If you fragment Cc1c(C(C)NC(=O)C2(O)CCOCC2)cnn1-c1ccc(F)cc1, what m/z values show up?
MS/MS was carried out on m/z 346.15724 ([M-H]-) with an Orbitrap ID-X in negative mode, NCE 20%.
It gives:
peaks <- data.frame(masses = c(69.03395, 144.06590, 175.06725, 218.10924, 346.15713),
  heights = c(10, 69, 3, 4, 100))
